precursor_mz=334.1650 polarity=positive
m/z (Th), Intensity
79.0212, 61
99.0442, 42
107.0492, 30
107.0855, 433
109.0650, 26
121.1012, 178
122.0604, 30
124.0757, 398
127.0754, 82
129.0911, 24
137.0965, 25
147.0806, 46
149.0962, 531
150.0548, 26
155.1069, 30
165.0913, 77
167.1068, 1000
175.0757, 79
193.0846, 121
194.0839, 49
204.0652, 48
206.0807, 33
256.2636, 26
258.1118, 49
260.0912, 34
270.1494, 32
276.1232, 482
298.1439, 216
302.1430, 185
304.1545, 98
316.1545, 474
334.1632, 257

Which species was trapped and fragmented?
[M+H]+
Give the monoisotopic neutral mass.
333.1576
MolecularFormula:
C18H23NO5
Which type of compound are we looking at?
Anilides
Report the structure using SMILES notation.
COc1ccc(NC(=O)C2CC(=O)OC23CCOC(C)(C)C3)cc1
What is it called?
N-(4-methoxyphenyl)-7,7-dimethyl-2-oxo-1,8-dioxaspiro[4.5]decane-4-carboxamide
MS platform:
Orbitrap ID-X
Energy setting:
NCE 20
